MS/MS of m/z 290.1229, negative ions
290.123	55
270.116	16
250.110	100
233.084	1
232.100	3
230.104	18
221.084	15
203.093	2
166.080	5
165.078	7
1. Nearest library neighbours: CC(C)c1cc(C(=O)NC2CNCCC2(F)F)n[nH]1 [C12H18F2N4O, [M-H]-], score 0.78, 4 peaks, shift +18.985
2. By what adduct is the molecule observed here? [M-H]-
3. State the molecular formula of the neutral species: C11H16F3N5O
4. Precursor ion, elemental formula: C11H15F3N5O-
5. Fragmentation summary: 270.116 C11H14F2N5O-; 250.110 C11H13FN5O-; 230.104 C11H12N5O-; 221.084 C10H10FN4O-; 165.078 C7H9N4O-
6. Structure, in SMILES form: NCCC(NC(=O)c1n[nH]c2c1CNCC2)C(F)(F)F
7. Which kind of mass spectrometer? Orbitrap ID-X
8. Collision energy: 20% (normalized)
